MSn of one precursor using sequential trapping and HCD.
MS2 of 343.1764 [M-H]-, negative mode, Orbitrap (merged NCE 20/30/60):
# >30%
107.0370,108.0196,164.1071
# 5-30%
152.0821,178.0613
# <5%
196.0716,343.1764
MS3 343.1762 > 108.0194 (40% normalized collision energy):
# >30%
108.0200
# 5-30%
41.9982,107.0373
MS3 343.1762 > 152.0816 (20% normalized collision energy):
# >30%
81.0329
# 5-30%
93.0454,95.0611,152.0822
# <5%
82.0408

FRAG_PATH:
C18H23N4O3- -(C14H21NO2)-> C4H2N3O-
What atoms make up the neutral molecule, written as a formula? C18H24N4O3. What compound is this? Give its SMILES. CCCCOc1ccc(NC(=O)Nc2cnn(C3CCOC3)c2)cc1.
